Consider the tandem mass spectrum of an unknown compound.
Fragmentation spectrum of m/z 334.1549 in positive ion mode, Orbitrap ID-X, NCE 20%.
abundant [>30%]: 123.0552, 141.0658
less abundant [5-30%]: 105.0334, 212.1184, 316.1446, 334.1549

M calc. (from [M+H]+): 334.1549 - 1.0073 = 333.1476 Da
Only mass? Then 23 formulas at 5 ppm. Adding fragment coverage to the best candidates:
C20H19N3O2 -0.3 ppm, 100%
C11H21FN7O2P -0.6 ppm, 100%
C10H17F2N9O2 +0.9 ppm, 100%
C12H23N5O4S +1.6 ppm, 88%
C17H20FN3O3 -3.7 ppm, 88%
Rather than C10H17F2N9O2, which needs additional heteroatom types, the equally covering C20H19N3O2 is selected (-0.3 ppm, RDBE 13).
Fragment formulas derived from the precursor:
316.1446 C20H18N3O+, loss of water (H2O)
212.1184 C13H14N3+, loss of C7H6O2
123.0552 C6H7N2O+, loss of C14H13NO
105.0334 C7H5O+, loss of C13H15N3O; benzoyl
For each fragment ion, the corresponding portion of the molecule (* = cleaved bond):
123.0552 *C(=O)c1cc(C)n(C)n1
105.0334 *C(=O)c1ccccc1
Formula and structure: C20H19N3O2; Cc1ccc(NC(=O)c2cc(C)n(C)n2)c(C(=O)c2ccccc2)c1
